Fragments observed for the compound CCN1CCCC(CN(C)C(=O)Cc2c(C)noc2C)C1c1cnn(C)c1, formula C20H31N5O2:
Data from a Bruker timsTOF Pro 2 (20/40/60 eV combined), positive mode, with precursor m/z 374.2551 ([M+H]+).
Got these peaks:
small (<5%): 94.065; 110.060; 120.068 | medium (5-30%): 108.081; 124.113; 149.108; 161.108; 192.150 | large (>30%): 95.061; 135.092; 206.166; 374.255
Collision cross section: 186.2
